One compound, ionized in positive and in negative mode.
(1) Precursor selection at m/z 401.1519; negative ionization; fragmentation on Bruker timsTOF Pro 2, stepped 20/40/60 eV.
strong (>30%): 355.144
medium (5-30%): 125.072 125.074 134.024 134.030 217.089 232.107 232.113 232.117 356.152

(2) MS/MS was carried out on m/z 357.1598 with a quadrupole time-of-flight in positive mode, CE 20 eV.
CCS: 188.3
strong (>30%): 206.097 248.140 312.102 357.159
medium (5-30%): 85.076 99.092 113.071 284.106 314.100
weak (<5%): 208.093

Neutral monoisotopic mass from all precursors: 356.1537 from 401.1519 as [M+HCOO]-; 356.1525 from 357.1598 as [M+H]+.
FORMULA	C15H24N4O4S
FRAGMENTS	from the [M+HCOO]- precursor, 356.152 C15H24N4O4S-, 355.144 C15H23N4O4S-, 232.107 C12H14N3O2-, 134.030 C4H8NO2S-, 134.024 C7H4NO2-
NAME	2-[4-(dimethylsulfamoyl)piperazin-1-yl]-N-(4-methoxyphenyl)acetamide
SMILES	COc1ccc(NC(=O)CN2CCN(S(=O)(=O)N(C)C)CC2)cc1
